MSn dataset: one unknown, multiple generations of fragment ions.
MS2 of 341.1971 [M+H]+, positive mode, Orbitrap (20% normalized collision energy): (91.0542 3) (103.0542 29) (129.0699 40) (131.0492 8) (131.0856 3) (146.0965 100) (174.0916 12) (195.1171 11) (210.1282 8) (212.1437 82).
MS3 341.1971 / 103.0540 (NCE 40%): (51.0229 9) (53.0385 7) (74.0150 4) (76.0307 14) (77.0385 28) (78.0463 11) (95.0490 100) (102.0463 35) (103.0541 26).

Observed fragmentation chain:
C19H25N4O2+, minus C11H18N4O2 gives C8H7+
FORMULA: C19H24N4O2
SMILES: O=C(NC1CC1)C(c1ccccc1)n1cc(C2(O)CCCCC2)nn1
